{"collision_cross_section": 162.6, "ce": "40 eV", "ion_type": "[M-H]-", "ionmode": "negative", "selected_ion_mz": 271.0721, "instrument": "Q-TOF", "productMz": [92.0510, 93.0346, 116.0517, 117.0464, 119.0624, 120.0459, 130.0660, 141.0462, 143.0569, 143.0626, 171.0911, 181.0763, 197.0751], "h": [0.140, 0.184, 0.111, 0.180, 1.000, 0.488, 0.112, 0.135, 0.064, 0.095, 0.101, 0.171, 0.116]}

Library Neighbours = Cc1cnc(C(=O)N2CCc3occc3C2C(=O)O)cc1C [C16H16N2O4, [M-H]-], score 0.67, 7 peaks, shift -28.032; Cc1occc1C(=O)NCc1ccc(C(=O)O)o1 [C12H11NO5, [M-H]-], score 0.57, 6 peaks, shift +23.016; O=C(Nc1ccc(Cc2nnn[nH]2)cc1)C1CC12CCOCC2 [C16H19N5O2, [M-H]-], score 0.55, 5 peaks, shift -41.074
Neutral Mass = 272.0797
Formula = C14H12N2O4
Rdbe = 10
Smiles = O=C(O)C1c2ccoc2CCN1C(=O)c1ccccn1
